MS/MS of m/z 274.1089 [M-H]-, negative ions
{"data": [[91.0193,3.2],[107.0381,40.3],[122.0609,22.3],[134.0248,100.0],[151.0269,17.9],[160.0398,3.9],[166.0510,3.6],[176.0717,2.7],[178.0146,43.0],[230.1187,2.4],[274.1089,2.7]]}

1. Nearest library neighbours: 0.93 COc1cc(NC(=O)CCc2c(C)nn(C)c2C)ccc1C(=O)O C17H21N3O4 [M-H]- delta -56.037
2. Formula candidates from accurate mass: C15H17NO4 (+1.5 ppm), C13H19F2NOS (+2.3 ppm), C12H18FNO5 (-2.6 ppm), C16H18FNS (+6.5 ppm); 18 CHNOPSFCl formulas within 10 ppm
3. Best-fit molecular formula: C15H17NO4
4. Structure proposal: COc1cc(NC(=O)C2CC=CCC2)ccc1C(=O)O
5. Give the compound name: 4-(cyclohex-3-ene-1-amido)-2-methoxybenzoic acid
6. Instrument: Bruker timsTOF Pro 2
7. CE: 40 eV
8. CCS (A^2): 168.0
